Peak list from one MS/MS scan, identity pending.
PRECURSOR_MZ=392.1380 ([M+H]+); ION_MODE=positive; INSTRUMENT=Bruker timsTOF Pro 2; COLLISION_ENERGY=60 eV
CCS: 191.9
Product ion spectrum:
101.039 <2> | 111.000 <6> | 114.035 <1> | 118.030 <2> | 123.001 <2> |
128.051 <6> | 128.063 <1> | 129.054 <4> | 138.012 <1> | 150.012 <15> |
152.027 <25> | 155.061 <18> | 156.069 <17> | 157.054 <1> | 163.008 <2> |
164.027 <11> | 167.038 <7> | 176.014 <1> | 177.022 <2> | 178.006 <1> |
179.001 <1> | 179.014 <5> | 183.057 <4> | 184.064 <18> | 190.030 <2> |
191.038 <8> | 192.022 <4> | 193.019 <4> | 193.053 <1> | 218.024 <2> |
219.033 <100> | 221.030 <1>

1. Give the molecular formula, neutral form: C19H22ClN3O4
2. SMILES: Cc1c(C(=O)N(CCC(=O)O)C2CCOCC2)cnn1-c1ccccc1Cl
